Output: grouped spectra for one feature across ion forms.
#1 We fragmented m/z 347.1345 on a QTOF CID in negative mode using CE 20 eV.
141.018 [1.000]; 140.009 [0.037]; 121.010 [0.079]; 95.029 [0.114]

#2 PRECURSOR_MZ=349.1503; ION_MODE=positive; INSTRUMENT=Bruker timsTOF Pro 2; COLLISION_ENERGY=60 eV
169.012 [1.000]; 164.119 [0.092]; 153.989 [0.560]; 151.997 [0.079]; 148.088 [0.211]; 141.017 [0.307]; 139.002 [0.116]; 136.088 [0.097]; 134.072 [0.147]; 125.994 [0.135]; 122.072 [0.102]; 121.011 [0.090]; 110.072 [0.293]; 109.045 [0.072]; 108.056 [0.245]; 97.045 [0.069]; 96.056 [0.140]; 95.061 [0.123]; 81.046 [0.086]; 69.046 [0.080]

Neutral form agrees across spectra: 348.1418 from 347.1345 as [M-H]-; 348.1430 from 349.1503 as [M+H]+.
FORMULA: C17H21FN4OS
FRAGMENTS: from the [M-H]- precursor, 141.018 C7H6FS-; 140.009 C7H5FS-; 121.010 C7H2FO-; 95.029 C6H4F-
SMILES: CSc1cccc(F)c1C(=O)NC1CCCN(c2ccnn2C)C1
